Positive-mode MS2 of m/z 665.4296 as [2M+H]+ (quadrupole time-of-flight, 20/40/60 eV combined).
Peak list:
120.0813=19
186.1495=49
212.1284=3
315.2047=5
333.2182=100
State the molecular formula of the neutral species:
C19H28N2O3
Key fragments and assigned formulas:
333.2182 C19H29N2O3+, 212.1284 C11H18NO3+, 186.1495 C10H20NO2+, 120.0813 C8H10N+
What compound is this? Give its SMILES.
CCOC1CC(O)C12CCN(C(=O)C(N)Cc1ccccc1)CC2
